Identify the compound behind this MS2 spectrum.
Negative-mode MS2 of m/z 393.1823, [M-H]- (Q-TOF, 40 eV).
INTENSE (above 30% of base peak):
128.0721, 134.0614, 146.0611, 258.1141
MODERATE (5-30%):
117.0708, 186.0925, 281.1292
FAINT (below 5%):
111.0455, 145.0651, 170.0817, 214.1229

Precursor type [M-H]-; M(neutral) = 393.1823 + 1.0073 = 394.1896 Da.
Against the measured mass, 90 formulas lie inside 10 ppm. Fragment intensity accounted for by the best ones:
C23H26N2O4 +0.8 ppm, 100%
C18H27ClN6O2 +3.0 ppm, 100%
C17H27N6O3P +3.4 ppm, 100%
Tie-break: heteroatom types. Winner C23H26N2O4 (+0.8 ppm, RDBE 12); runner-up C18H27ClN6O2 needs more element kinds.
How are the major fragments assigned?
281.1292 C17H17N2O2-, loss of C6H8O2
258.1141 C15H16NO3-, loss of C8H9NO
214.1229 C14H16NO-, loss of C9H9NO3
186.0925 C12H12NO-, loss of C11H13NO3
146.0611 C9H8NO-, loss of C14H17NO3
145.0651 C10H9O-, loss of C13H16N2O3
134.0614 C8H8NO-, loss of C15H17NO3
128.0721 C6H10NO2-, loss of C17H15NO2
117.0708 C9H9-, loss of C14H16N2O4
This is 2-(1-{3-[(4-methylphenyl)formamido]-3-phenylpropanamido}cyclobutyl)acetic acid (C23H26N2O4): Cc1ccc(C(=O)NC(CC(=O)NC2(CC(=O)O)CCC2)c2ccccc2)cc1
